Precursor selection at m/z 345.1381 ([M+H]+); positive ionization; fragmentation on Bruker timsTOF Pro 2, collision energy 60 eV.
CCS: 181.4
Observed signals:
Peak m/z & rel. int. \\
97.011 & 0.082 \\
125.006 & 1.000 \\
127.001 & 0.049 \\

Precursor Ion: C17H21N4O2S+
Formula: C17H20N4O2S
Rdbe: 10
Smiles: Cc1ccc(C(=O)N2CCN(CC(=O)Nc3ccncc3)CC2)s1
Name: 2-[4-(5-methylthiophene-2-carbonyl)piperazin-1-yl]-N-(pyridin-4-yl)acetamide
